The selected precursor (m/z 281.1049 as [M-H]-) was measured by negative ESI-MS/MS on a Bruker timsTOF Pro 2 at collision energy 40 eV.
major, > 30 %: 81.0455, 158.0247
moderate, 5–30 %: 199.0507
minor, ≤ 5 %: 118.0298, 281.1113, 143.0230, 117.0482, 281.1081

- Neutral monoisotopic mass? 282.1117
- Precursor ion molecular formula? C15H13N4O2-
- Which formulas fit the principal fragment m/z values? 118.0298 C7H4NO-, 81.0455 C4H5N2-
- Fragment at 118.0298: C7H4NO-
- To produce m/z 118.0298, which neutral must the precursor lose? C8H9N3O
- Deduce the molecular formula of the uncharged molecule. C15H14N4O2
- Ring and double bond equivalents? 11
- functional_groups: amide, benzene ring, pyrazole
- Putative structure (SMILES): c1(C(=O)Nc2cccc(-c3nc(C)co3)c2)ccnn1C
